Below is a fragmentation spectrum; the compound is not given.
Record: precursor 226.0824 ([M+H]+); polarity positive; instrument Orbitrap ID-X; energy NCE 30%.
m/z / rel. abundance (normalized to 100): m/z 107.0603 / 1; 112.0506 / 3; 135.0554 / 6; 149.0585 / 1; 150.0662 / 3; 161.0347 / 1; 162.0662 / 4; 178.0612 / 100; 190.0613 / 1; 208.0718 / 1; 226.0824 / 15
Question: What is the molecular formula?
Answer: C9H11N3O4
Question: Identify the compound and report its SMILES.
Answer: N=c1ccn2c(n1)OC1C(O)C(CO)OC12
